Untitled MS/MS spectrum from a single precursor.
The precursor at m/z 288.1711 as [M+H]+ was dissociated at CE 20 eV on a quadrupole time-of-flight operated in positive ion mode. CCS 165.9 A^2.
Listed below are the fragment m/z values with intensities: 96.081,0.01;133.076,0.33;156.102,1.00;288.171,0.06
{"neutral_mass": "287.1634", "precursor_ion": "C16H22N3O2+", "fragments": "156.102 C8H14NO2+, 133.076 C8H9N2+", "formula": "C16H21N3O2", "rdbe": "8", "groups": "ester, methoxy, tertiary amine, benzene ring, piperidine, imidazole", "smiles": "COC(=O)CN1CCCCC1c1nc2ccccc2n1C"}
